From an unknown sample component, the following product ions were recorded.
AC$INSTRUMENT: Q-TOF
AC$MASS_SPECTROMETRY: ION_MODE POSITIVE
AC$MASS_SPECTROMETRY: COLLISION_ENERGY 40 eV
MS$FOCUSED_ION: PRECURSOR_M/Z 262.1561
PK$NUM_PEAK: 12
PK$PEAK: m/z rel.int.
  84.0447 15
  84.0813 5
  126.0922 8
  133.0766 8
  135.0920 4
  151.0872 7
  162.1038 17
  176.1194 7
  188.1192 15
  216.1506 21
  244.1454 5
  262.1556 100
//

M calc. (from [M+H]+): 262.1561 - 1.0073 = 261.1488 Da
Only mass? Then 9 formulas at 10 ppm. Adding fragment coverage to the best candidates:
C11H20FN3O3 -0.2 ppm, 47%
C12H24NO3P -2.1 ppm, 69%
C13H24ClNO2 -2.8 ppm, 24%
C14H19N3O2 +4.2 ppm, 100%
C9H17F2N7 -9.7 ppm, 46%
C14H19N3O2 is favoured by the fragmentation data (+4.2 ppm; RDBE 7).
Annotated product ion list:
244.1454 C14H18N3O+, loss of water (H2O)
216.1506 C13H18N3+, loss of formic acid (or H2O + CO) (CH2O2)
188.1192 C11H14N3+, loss of C3H6O2 (methyl acetate or propionic acid)
176.1194 C10H14N3+, loss of C4H6O2
162.1038 C9H12N3+, loss of C5H8O2
135.0920 C8H11N2+, loss of C6H9NO2
133.0766 C8H9N2+, loss of C6H11NO2
84.0813 C5H10N+, loss of C9H10N2O2; tetrahydropyridinium (piperidine type)
84.0447 C4H6NO+, loss of C10H14N2O
Compound: Cc1cc(N2CCCC(C(=O)O)C2)nc(C2CC2)n1; Formula: C14H19N3O2
